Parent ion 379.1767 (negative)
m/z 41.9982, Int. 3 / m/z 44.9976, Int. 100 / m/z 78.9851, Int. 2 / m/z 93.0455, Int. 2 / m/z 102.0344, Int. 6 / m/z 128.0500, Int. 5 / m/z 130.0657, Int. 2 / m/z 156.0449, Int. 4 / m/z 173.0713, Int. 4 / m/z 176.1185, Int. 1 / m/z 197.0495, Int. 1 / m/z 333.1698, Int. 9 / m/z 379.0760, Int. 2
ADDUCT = [M+HCOO]-
FORMULA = C20H22N4O
FRAGMENTS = 333.1698 C20H21N4O-; 173.0713 C10H9N2O-; 156.0449 C10H6NO-; 128.0500 C9H6N-; 102.0344 C7H4N-
DIAGNOSTIC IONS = 41.9982 = cyanate
GROUPS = amide; nitrile; benzene ring; pyridine; pyrrolidine
SMILES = N#Cc1ccc(CCC(=O)NCC2CCCN2c2ccccn2)cc1
INSTRUMENT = Orbitrap ID-X, MSn scans merged into one pseudo-MS2
COLLISION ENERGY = stepped or merged NCE 15/20/40/60
